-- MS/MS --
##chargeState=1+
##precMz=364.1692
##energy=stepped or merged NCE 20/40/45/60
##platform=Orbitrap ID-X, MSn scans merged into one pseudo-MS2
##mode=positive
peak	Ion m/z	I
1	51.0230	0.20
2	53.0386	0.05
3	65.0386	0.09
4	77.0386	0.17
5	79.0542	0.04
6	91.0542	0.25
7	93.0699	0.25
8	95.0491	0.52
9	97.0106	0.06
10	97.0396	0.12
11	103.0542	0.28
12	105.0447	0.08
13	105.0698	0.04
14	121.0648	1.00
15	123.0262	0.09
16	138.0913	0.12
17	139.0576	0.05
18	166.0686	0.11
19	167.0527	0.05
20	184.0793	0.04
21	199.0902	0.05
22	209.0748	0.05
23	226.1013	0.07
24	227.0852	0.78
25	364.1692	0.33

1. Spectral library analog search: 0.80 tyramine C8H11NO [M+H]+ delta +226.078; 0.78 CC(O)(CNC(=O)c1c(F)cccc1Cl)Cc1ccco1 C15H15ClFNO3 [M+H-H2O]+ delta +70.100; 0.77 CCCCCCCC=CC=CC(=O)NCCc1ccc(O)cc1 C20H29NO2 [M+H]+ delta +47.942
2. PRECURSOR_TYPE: [M+H]+
3. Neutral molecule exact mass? 363.1617
4. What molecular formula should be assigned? C18H25N3O3S
5. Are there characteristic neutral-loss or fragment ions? 91.0542 = benzyl/tropylium; 77.0386 = phenyl
6. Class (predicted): Biotin and derivatives
7. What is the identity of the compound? Biotinyl tyramide
8. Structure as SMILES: O=C(CCCCC1SCC2NC(=O)NC21)NCCc1ccc(O)cc1
